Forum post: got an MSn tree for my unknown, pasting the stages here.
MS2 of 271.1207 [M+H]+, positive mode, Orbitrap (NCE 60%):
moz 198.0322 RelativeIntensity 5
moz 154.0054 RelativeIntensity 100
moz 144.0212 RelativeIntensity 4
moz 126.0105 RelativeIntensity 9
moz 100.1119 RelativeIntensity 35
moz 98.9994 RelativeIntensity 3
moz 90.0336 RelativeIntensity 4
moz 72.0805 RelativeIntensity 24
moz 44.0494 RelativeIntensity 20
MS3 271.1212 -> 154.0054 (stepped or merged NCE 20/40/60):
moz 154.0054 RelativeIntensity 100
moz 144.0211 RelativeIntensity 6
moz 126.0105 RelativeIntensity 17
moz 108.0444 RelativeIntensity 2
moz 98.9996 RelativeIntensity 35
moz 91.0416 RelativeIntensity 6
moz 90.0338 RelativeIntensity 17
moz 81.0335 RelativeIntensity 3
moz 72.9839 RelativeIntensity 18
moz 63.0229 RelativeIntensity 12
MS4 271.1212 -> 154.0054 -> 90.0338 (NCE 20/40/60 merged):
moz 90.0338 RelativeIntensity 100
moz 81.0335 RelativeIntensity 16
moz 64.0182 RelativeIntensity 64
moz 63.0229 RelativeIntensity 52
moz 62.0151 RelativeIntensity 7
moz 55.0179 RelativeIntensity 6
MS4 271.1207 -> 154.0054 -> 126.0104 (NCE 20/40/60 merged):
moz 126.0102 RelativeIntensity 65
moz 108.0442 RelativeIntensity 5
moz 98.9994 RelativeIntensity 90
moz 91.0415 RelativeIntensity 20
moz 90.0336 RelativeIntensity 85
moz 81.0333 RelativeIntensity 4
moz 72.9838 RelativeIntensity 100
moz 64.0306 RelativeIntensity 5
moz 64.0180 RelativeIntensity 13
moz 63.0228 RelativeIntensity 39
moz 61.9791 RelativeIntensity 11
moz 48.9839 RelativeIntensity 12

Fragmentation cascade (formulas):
C13H20ClN2O2+ -(C6H15NO)-> C7H5ClNO+ -(CHClO)-> C6H4N+
C13H20ClN2O2+ -(C6H15NO)-> C7H5ClNO+ -(CO)-> C6H5ClN+
Formula	C13H19ClN2O2
Class	Benzoic acids and derivatives
Smiles	Nc1ccc(C(=O)OCCN(CC)CC)c(Cl)c1
Name	Chloroprocaine
